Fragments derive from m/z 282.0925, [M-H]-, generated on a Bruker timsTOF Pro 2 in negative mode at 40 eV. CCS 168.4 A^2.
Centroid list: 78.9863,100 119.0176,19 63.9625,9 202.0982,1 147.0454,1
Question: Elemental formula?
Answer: C12H17N3O3S
Question: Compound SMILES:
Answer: CC(C)c1ncc(NC(=O)C2(S(C)(=O)=O)CC2)cn1
